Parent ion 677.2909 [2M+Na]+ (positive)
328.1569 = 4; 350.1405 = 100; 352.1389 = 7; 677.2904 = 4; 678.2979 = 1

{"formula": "C16H25NO4S", "fragments": "350.1405 C16H25NNaO4S+", "instrument": "Bruker timsTOF Pro 2", "collision_energy": "20 eV", "ccs": "261.9"}
